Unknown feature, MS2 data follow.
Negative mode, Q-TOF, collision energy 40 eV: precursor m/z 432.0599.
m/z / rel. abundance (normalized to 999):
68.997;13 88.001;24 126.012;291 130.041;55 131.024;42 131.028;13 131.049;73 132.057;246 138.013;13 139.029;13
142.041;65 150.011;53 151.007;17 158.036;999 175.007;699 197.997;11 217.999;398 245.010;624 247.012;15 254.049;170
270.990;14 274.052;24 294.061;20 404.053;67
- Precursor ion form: [M-H]-
- Elemental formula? C18H11ClF3N7O
- Assigned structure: c1cc(-n2ncc(C(=O)Nc3ccc(-n4cnnn4)cc3)c2C(F)(F)F)ccc1Cl
